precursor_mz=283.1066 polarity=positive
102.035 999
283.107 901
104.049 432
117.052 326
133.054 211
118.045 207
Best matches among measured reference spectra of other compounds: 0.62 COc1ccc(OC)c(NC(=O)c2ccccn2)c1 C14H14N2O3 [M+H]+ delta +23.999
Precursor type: [M+H]+
Anyone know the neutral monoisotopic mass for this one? 282.0980
Suggest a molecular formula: C14H13F3N2O
Present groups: amide; nitrile; benzene ring; piperidine; trifluoromethyl
Structural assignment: N#Cc1cccc(C(=O)N2CCC(C(F)(F)F)CC2)c1
Which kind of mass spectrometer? Bruker timsTOF Pro 2
CE: 20/40/60 eV combined
